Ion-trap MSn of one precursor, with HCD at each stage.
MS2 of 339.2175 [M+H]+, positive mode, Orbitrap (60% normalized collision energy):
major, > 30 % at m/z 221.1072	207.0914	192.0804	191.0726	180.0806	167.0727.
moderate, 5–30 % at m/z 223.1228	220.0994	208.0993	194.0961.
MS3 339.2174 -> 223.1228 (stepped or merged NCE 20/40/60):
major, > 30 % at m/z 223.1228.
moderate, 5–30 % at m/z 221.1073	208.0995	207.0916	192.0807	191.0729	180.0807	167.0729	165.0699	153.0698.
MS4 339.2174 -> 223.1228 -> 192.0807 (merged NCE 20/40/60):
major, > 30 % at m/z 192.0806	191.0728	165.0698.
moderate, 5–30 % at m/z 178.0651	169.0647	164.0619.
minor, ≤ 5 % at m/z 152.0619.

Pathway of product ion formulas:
C20H27N4O+ -(C5H12N2O)-> C15H15N2+ -(CH5N)-> C14H10N+
Q: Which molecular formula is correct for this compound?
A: C20H26N4O
Q: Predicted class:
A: Quinolines and derivatives / Indoloquinolines
Q: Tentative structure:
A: c12c[nH]c3cccc(c13)C1=CC(NC(=O)N(CC)CC)CN(C)C1C2
Q: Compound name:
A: Lisuride
